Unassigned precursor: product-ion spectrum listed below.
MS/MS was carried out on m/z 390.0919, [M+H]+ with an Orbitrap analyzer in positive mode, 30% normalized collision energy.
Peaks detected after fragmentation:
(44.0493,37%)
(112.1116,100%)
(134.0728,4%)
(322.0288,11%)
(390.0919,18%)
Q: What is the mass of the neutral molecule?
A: 389.0852
Q: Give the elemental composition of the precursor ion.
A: C16H25INO2+
Q: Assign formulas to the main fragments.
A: 322.0288 C11H17INO2+, 134.0728 C9H10O+, 112.1116 C7H14N+, 44.0493 C2H6N+
Q: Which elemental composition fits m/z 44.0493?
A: C2H6N+
Q: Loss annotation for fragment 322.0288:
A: C5H8
Q: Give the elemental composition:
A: C16H24INO2
Q: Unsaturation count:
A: 5
Q: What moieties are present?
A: secondary amine, benzene ring
Q: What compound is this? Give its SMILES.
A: O(CCNC1CCCC1)CCOc1ccc(C)cc1I
